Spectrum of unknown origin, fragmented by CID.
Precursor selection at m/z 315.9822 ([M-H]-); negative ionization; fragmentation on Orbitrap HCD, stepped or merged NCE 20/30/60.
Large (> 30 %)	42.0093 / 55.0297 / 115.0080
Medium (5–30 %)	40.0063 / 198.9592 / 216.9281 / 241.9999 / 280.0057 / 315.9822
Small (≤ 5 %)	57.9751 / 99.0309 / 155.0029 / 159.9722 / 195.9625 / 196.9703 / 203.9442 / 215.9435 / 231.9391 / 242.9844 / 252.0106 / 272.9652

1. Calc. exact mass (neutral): 316.9905
2. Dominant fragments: 280.0057 C10H7ClN5OS-; 216.9281 C8H3Cl2OS-; 115.0080 C2H3N4S-
3. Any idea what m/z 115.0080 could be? C2H3N4S-
4. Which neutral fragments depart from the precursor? ClH (hydrogen chloride) to 280.0057
5. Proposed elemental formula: C10H9Cl2N5OS
6. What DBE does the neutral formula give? 8
7. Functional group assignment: amide; thioether; benzene ring; aryl chloride
8. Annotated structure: O=C(CSc1nnnn1C)Nc1ccc(Cl)cc1Cl
